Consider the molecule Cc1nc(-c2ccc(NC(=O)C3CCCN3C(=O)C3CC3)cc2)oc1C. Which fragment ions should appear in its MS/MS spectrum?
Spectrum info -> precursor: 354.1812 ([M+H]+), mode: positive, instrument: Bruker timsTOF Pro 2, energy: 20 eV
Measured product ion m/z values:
# Peak m/z	Abundance
70.065	10
138.092	100
166.087	45
354.182	17
